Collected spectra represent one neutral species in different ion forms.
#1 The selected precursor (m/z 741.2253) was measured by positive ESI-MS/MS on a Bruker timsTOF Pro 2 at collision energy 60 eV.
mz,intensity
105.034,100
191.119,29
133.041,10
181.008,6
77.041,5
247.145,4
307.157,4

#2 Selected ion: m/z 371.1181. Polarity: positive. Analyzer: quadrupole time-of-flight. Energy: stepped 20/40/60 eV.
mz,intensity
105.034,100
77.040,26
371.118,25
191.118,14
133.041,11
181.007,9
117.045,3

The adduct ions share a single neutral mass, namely 370.1090 from 741.2253 as [2M+H]+; 370.1108 from 371.1181 as [M+H]+.
Top-ranked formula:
C18H18N4O3S
Annotated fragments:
from the [2M+H]+ precursor, 191.119 C11H15N2O+; 105.034 C7H5O+
Give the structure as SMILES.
O=C(c1ccccc1)N1CCN(S(=O)(=O)c2c[nH]c3ncccc23)CC1
Title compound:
1-benzoyl-4-{1H-pyrrolo[2,3-b]pyridine-3-sulfonyl}piperazine
